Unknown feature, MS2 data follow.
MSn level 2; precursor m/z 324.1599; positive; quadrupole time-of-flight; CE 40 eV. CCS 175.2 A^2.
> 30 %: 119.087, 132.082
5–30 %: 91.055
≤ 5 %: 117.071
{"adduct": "[M+H]+", "formula": "C20H21NO3", "smiles": "Cc1ccc(C)c(CC(=O)N2CCC(C(=O)O)c3ccccc32)c1"}
